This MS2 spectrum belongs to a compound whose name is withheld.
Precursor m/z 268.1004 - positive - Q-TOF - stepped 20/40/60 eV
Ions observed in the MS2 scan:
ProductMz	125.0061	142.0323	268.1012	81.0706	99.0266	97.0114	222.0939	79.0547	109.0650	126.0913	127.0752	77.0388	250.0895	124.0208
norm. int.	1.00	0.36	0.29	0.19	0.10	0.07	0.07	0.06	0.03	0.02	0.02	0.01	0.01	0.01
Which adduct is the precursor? [M+H]+
Which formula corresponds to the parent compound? C13H17NO3S
Molecular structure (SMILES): c1cc(C)c(C(=O)NC2CCC(C(=O)O)CC2)s1
